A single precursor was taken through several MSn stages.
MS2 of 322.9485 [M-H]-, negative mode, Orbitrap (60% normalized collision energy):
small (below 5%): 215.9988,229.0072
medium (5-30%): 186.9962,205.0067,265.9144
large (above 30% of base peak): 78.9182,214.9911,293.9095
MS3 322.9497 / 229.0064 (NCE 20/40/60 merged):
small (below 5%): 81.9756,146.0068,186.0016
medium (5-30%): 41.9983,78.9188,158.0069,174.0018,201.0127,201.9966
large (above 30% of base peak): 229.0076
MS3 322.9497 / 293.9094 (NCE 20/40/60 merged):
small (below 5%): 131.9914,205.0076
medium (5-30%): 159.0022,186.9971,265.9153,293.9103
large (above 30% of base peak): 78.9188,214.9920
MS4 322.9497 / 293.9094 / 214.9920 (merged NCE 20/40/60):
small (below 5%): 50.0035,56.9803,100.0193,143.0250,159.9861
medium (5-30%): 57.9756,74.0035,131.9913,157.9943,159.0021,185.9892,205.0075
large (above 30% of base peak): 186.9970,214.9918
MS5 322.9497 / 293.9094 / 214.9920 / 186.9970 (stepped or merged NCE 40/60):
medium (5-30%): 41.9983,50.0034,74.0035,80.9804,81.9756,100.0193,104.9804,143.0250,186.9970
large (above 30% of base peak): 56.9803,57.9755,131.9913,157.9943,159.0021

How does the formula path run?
C12H8BrN2O2S-, minus CH3Br gives C11H5N2O2S-
C12H8BrN2O2S-, minus C2H5 gives C10H3BrN2O2S-, minus Br gives C10H3N2O2S-, minus CO gives C9H3N2OS-
Q: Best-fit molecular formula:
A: C12H9BrN2O2S
Q: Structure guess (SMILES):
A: c12nc[nH]c(=O)c1c1ccc(Br)c(OCC)c1s2
